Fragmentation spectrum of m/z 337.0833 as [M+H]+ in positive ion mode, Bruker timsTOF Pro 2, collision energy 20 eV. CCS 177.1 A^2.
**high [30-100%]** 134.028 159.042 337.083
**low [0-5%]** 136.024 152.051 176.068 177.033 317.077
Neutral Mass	336.0755
Precursor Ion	C13H16F3N2O3S+
Fragments	317.077 C13H15F2N2O3S+; 159.042 C8H6F3+; 134.028 C4H8NO2S+
Neutral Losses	FH (hydrogen fluoride) to 317.077
Formula	C13H15F3N2O3S
Rdbe	6
Groups	amide, sulfonamide, benzene ring, trifluoromethyl
Smiles	c1cc(CNC(=O)CN2CCCS2(=O)=O)ccc1C(F)(F)F
Name	2-(1,1-dioxo-1lambda6,2-thiazolidin-2-yl)-N-{[4-(trifluoromethyl)phenyl]methyl}acetamide
